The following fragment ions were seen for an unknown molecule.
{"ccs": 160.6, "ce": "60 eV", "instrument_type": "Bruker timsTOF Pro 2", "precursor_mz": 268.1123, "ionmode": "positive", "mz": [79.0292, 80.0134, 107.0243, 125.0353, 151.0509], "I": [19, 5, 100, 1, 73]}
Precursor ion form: [M+H]+
Which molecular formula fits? C12H17N3O2S
Output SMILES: c1c(C(=O)N2CCC(SC)C2)nc2n1CCOC2
